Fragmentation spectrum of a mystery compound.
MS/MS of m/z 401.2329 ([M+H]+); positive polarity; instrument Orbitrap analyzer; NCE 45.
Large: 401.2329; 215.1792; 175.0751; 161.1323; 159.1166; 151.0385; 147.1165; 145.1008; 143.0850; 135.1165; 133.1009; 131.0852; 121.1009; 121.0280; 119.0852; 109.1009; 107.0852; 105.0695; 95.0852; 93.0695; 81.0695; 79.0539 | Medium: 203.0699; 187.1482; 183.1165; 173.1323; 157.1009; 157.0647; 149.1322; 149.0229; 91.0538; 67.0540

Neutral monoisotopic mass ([M+H]+): 401.2329 - 1.0073 = 400.2256 Da
5 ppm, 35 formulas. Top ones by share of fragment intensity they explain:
C17H32N6O3S -0.1 ppm, 94%
C24H32O5 +1.6 ppm, 100%
C22H34F2O2S +2.2 ppm, 96%
C18H33N4O4P +4.2 ppm, 94%
C22H29FN4O2 -4.6 ppm, 94%
C24H32O5 accounts for the largest share of fragment intensity and is selected (+1.6 ppm, RDBE 9).
Assigned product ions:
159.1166 C12H15+, loss of C12H18O5
107.0852 C8H11+, loss of C16H22O5
105.0695 C8H9+, loss of C16H24O5
93.0695 C7H9+, loss of C17H24O5
81.0695 C6H9+, loss of C18H24O5
Natural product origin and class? Terpenoids / Steroids / Bufadienolides
Taxonomic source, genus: Bufo
Which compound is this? Desacetylcinobufagin, C24H32O5, SMILES C12CCC3(C)C(c4ccc(=O)oc4)C(O)C4OC43C1CCC1CC(O)CCC12C.
